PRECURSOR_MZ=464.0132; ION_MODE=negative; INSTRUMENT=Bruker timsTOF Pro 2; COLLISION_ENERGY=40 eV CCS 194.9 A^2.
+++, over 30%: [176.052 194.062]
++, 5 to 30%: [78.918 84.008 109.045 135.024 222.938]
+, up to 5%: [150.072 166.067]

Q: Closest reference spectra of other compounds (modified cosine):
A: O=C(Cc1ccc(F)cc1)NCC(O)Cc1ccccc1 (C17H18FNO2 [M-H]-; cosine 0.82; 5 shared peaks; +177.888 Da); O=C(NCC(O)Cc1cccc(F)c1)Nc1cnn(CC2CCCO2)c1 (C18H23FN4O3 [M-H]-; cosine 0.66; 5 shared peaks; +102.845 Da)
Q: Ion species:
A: [M+HCOO]-
Q: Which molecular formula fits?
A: C17H14BrF4NO2
Q: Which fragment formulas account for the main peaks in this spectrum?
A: 222.938 C7H3BrF3-, 194.062 C10H9FNO2-, 176.052 C10H7FNO-, 109.045 C7H6F-, 84.008 C3H2NO2-, 78.918 Br-
Q: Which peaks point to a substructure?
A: 78.918 = bromide
Q: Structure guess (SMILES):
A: O=C(Cc1ccc(F)cc1)NC(CO)c1ccc(Br)cc1C(F)(F)F
